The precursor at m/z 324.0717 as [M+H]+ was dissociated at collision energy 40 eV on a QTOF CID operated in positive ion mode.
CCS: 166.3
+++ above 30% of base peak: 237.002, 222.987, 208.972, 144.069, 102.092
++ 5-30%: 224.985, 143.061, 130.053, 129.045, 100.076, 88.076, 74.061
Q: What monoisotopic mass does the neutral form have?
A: 323.0633
Q: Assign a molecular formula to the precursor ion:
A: C14H19BrN3O+
Q: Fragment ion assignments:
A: 237.002 C10H10BrN2+, 222.987 C9H8BrN2+, 208.972 C8H6BrN2+, 144.069 C9H8N2+, 143.061 C9H7N2+, 102.092 C5H12NO+, 88.076 C4H10NO+, 74.061 C3H8NO+
Q: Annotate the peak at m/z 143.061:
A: C9H7N2+
Q: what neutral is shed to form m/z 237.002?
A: C4H9NO
Q: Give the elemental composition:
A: C14H18BrN3O
Q: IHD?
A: 7
Q: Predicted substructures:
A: alcohol, tertiary amine, aniline nitrogen, nitrile, benzene ring, aryl bromide
Q: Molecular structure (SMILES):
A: N#Cc1ccc(N2CCCN(CCO)CC2)c(Br)c1
